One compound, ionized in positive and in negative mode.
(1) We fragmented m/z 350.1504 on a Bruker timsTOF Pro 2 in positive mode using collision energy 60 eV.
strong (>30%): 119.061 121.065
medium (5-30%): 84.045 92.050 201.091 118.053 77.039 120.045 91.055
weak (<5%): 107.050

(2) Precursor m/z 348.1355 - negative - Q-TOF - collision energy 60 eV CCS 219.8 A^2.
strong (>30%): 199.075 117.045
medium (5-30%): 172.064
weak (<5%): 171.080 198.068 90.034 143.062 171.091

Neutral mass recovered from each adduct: 349.1431 from 350.1504 as [M+H]+; 349.1428 from 348.1355 as [M-H]-.
FORMULA	C20H19N3O3
FRAGMENTS	from the [M-H]- precursor, 198.068 C11H8N3O-; 172.064 C10H8N2O-
NAME	2-(4-methoxyphenyl)-N-[4-(4-methyl-6-oxo-1,6-dihydropyrimidin-2-yl)phenyl]acetamide
SMILES	COc1ccc(CC(=O)Nc2ccc(-c3nc(C)cc(=O)[nH]3)cc2)cc1
